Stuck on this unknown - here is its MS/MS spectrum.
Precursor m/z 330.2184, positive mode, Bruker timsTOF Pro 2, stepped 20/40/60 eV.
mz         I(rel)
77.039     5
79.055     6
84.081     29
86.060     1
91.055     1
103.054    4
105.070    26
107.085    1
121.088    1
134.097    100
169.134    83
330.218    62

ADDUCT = [M+H]+
NEUTRAL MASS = 329.2103
PRECURSOR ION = C19H28N3O2+
FRAGMENTS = 169.134 C9H17N2O+; 134.097 C9H12N+; 105.070 C8H9+; 103.054 C8H7+; 84.081 C5H10N+; 79.055 C6H7+; 77.039 C6H5+
DIAGNOSTIC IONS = 84.081 = tetrahydropyridinium (piperidine type), 77.039 = phenyl
FORMULA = C19H27N3O2
RDBE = 8
GROUPS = amide, lactam, aniline nitrogen, benzene ring, piperidine
SMILES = O=C(CNc1c(C)cccc1C)N1CCCC(N2CCCC2=O)C1
